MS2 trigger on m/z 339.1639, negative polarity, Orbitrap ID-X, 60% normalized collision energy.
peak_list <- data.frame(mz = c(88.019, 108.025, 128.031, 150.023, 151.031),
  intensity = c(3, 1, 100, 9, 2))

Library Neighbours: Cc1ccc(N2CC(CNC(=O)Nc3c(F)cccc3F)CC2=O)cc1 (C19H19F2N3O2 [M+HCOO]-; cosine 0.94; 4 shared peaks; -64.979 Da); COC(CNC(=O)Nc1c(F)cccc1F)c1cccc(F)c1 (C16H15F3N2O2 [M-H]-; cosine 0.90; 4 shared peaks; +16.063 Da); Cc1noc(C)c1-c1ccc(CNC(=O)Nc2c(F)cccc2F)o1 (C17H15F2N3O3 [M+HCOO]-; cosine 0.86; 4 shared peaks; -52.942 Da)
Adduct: [M-H]-
Formula: C16H22F2N4O2
Fragments: 128.031 C6H4F2N-
Smiles: C(NC(=O)Nc1c(F)cccc1F)C1CCN(C(=O)N(C)C)CC1
